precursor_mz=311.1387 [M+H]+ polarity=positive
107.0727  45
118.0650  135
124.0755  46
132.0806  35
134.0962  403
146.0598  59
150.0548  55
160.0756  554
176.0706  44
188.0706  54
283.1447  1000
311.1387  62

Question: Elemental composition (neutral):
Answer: C18H18N2O3
Question: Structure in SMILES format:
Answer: COc1ccccc1N1C(=O)CC(Nc2ccc(C)cc2)C1=O
Question: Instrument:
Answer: Orbitrap ID-X
Question: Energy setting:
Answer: 20% (normalized)
